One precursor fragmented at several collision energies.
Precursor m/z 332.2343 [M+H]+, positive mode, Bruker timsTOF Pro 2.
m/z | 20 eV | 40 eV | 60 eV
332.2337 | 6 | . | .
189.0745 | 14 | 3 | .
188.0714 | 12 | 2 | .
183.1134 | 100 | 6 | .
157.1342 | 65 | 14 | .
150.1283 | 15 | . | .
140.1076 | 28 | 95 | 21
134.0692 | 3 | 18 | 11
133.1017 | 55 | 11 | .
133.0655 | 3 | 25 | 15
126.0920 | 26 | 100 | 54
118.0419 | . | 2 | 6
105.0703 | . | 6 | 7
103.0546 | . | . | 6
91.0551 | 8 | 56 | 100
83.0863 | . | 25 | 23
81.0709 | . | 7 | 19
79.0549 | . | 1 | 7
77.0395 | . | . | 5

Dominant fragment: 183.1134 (C9H15N2O2+) at low energy, 91.0551 (C7H7+) at high energy.
formula	C19H29N3O2
smiles	CNC(=O)C1CCC(NC(=O)NC(c2ccccc2)C(C)C)CC1
name	N-methyl-4-{[(2-methyl-1-phenylpropyl)carbamoyl]amino}cyclohexane-1-carboxamide
